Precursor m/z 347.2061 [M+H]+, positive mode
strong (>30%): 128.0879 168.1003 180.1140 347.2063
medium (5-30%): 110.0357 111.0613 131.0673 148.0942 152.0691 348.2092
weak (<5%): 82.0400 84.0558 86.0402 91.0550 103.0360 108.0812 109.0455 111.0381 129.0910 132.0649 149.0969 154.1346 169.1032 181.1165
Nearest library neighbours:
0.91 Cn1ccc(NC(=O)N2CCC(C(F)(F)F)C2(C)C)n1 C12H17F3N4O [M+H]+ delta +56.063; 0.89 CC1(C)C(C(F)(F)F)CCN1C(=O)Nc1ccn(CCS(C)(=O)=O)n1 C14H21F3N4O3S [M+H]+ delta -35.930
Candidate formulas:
C16H25F3N4O (+2.2 ppm), C18H34O2S2 (-3.5 ppm), C14H30N6S2 (+4.3 ppm), C10H28ClFN8O2 (-5.6 ppm), C9H22F4N10 (+6.7 ppm); 30 CHNOPSFCl formulas within 10 ppm
Neutral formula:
C16H25F3N4O
Annotated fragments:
180.1140 C9H14N3O+; 168.1003 C7H13F3N+; 148.0942 C7H12F2N+; 128.0879 C7H11FN+; 110.0357 C4H4N3O+
Elucidated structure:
CC(C)CCn1ccc(NC(=O)N2CCC(C(F)(F)F)C2(C)C)n1
MS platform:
Bruker timsTOF Pro 2
Collision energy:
20/40/60 eV combined
CCS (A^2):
184.6
